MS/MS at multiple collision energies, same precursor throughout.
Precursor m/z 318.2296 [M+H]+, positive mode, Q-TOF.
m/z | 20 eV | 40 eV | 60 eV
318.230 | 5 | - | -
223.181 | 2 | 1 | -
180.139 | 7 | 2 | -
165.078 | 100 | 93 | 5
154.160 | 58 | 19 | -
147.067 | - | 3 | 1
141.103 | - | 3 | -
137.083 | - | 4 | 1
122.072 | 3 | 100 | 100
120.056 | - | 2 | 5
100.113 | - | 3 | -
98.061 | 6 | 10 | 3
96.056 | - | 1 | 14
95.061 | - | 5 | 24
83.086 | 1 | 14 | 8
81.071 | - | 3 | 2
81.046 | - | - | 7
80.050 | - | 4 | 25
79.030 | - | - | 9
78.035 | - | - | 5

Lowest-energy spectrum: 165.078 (C7H9N4O+) on top. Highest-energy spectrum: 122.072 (C6H8N3+) on top.
Q: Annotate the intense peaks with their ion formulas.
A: 165.078 C7H9N4O+, 154.160 C10H20N+, 122.072 C6H8N3+, 98.061 C5H8NO+, 96.056 C4H6N3+, 95.061 C5H7N2+, 83.086 C6H11+, 80.050 C5H6N+
Q: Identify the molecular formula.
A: C17H27N5O
Q: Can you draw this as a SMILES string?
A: c1ccnc(NCCNC(=O)N(CC2CC2)C2CCCCC2)n1
